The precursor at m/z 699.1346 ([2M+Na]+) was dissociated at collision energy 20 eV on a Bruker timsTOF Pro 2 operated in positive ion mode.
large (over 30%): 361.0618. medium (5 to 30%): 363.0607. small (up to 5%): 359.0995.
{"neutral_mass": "338.0725", "formula": "C18H14N2O3S", "fragments": "361.0618 C18H14N2NaO3S+"}
